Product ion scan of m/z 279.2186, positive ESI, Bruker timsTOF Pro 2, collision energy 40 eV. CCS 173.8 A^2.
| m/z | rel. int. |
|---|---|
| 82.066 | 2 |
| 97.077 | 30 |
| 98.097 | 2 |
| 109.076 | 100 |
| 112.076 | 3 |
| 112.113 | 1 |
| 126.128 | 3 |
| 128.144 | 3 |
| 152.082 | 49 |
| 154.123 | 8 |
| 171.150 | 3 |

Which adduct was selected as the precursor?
[M+H]+
What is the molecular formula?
C15H26N4O
Structure, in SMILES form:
Cc1[nH]nc(C)c1CNC(=O)N1CCC(C)CC(C)C1
